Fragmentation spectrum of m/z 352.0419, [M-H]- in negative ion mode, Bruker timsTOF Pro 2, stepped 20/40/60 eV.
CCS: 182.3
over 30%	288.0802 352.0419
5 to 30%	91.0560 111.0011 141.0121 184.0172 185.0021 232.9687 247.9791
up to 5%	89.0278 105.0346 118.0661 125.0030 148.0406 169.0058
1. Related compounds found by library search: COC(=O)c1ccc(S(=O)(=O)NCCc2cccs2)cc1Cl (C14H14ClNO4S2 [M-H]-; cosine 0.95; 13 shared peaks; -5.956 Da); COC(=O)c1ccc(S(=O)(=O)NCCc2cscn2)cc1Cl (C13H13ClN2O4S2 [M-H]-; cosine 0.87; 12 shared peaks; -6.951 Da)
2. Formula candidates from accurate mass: C16H16ClNO4S (+0.9 ppm), C17H12ClN5S (-2.9 ppm), C9H13ClFN7O3S (+5.3 ppm); 121 CHNOPSFCl formulas within 10 ppm
3. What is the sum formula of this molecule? C16H16ClNO4S
4. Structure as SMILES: COC(=O)c1ccc(S(=O)(=O)NCCc2ccccc2)cc1Cl
5. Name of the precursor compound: methyl 2-chloro-4-[(2-phenylethyl)sulfamoyl]benzoate
